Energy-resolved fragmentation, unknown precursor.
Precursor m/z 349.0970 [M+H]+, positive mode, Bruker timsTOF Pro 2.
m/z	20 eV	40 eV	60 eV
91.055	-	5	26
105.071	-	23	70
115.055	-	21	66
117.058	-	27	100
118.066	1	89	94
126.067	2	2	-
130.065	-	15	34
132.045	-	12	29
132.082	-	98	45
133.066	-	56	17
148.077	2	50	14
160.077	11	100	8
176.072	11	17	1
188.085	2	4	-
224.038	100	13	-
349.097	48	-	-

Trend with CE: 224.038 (C10H10NO3S+) dominant early, 117.058 (C8H7N+) dominant late.
fragments: 224.038 C10H10NO3S+, 160.077 C10H10NO+, 148.077 C9H10NO+, 132.082 C9H10N+, 132.045 C8H6NO+, 130.065 C9H8N+, 118.066 C8H8N+, 117.058 C8H7N+
formula: C15H16N4O4S
smiles: O=C1CCCc2cc(S(=O)(=O)Nc3nnc(C4CC4)o3)ccc2N1
